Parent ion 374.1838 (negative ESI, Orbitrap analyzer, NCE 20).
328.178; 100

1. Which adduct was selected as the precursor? [M+HCOO]-
2. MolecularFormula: C17H23N5O2
3. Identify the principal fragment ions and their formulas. 328.178 C17H22N5O2-
4. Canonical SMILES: c1ccnn1CC1CC(O)C(NC(=O)c2[nH]ncc2C2CCC2)C1
